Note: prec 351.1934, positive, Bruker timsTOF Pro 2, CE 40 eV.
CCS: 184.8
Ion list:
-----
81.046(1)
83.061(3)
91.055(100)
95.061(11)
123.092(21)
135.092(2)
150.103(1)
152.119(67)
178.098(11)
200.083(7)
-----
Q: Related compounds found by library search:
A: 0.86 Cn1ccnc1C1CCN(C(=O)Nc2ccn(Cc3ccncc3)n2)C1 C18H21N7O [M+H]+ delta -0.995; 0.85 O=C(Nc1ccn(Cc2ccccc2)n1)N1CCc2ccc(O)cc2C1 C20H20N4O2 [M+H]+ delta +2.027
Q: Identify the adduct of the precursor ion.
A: [M+H]+
Q: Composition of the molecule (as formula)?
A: C19H22N6O
Q: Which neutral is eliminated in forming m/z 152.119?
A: C11H9N3O
Q: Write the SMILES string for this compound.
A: C(c1ccccc1)n1ccc(NC(=O)N2CCCC(c3ncc[nH]3)C2)n1
Q: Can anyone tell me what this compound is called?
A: N-(1-benzyl-1H-pyrazol-3-yl)-3-(1H-imidazol-2-yl)piperidine-1-carboxamide
